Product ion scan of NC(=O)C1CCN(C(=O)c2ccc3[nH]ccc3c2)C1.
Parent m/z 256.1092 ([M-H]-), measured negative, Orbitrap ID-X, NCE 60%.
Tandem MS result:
# strong
41.9981 70.0294 113.0717 116.0502
# medium
115.0424 141.0454 155.0610 159.0559 171.0560 213.1030
# weak
84.0451 90.0347 91.0422 118.0296 131.0372 144.0451 158.0603 185.0713 256.1091
